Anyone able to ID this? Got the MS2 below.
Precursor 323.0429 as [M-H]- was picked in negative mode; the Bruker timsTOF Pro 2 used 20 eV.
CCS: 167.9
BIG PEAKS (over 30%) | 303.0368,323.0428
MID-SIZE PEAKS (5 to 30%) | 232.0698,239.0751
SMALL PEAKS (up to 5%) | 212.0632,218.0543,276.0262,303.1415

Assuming [M-H]-, what neutral mass results? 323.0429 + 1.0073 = 324.0502 Da.
The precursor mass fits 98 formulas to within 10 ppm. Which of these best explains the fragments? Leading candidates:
C9H13ClF4N2O4 +0.6 ppm, 99%
C10H11F3N4O3S -0.7 ppm, 99%
C13H10F2N4O2S +2.8 ppm, 99%
C13H13FN4OS2 -4.0 ppm, 99%
Candidates C13H10F2N4O2S and C9H13ClF4N2O4 share identical fragment coverage; final call C13H10F2N4O2S (+2.8 ppm, RDBE 10).
Major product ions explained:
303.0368 C13H8FN4O2S-, loss of hydrogen fluoride (FH)
276.0262 C12H7FN3O2S-, loss of CH2FN
What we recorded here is 2,5-difluoro-4-methyl-N-{[1,2,4]triazolo[4,3-a]pyridin-6-yl}benzene-1-sulfonamide, with formula C13H10F2N4O2S and SMILES Cc1cc(F)c(S(=O)(=O)Nc2ccc3nncn3c2)cc1F.
